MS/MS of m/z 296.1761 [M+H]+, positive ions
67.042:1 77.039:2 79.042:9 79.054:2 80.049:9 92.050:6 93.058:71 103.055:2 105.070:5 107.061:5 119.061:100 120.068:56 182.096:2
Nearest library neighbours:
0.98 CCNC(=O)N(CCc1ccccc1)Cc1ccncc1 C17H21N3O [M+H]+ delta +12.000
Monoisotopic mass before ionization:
295.1685
Elemental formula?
C18H21N3O
For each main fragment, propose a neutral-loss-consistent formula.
120.068 C7H8N2+, 119.061 C7H7N2+, 93.058 C6H7N+
Characteristic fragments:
77.039 = phenyl
Groups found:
urea; benzene ring; pyridine
Inferred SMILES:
c1ccc(CCN(Cc2ccncc2)C(=O)NCC=C)cc1
Instrument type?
Bruker timsTOF Pro 2
CE:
60 eV
Collision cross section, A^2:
173.1
